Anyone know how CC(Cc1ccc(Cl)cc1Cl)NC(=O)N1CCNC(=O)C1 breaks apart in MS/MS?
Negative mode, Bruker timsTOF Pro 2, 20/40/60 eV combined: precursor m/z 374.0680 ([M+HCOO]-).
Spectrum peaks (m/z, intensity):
s (above 30% of base peak): 158.977 [C7H5Cl2-],168.078 [C7H10N3O2-],328.062 [C14H16Cl2N3O2-]. m (5-30%): 99.055 [C4H7N2O-].
Ion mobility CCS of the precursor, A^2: 181.5
